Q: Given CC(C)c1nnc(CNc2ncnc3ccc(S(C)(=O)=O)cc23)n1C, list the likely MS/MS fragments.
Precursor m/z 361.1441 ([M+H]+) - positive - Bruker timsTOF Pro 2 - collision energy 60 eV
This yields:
157.0641 (100), 84.0815 (32), 138.1033 (26), 126.1034 (25), 236.0497 (23), 94.0657 (20), 110.0721 (18), 130.0528 (14)
Collision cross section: 192.2
